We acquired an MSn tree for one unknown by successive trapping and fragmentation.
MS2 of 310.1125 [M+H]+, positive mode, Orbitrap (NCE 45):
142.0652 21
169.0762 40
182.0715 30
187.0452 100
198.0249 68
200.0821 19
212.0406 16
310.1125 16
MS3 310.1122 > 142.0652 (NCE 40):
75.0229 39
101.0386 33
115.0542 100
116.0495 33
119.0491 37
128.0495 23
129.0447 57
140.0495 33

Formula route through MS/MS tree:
C16H16N5S+ -(C6H8N4S)-> C10H8N+
FORMULA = C16H15N5S
SMILES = CC(C)c1nnc2sc(-c3cc(C)nc4ccccc34)nn12
